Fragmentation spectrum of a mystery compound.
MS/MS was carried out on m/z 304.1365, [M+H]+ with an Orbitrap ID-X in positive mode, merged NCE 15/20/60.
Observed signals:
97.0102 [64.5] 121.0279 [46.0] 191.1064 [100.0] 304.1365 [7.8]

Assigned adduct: [M+H]+. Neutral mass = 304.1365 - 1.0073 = 303.1292 Da.
formula_candidates=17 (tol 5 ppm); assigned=C17H21NO2S; error=-0.3 ppm; rdbe=8
What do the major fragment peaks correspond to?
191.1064 C12H15O2+, loss of C5H7NS
121.0279 C7H5O2+, loss of C10H17NS
97.0102 C5H5S+, loss of C12H17NO2
Annotation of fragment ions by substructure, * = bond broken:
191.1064 *C(=O)c1ccc(OCCC(C)C)cc1
121.0279 *Oc1ccc(C(*)=O)cc1
97.0102 *Cc1cccs1
In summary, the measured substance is CC(C)CCOc1ccc(C(=O)NCc2cccs2)cc1, of composition C17H21NO2S.
